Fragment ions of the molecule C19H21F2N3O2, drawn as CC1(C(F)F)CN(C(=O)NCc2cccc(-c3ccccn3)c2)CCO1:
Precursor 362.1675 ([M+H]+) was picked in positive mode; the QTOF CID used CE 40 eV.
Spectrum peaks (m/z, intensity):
peak_mz = [211.0870,168.0809,152.0887,167.0737,134.0783,178.0678,156.0816];
rel = [100,75,37,8,8,3,2];
annotation = ["C13H11N2O+","C12H10N+","C6H12F2NO+","","C6H10F2N+","C7H10F2NO2+",""]
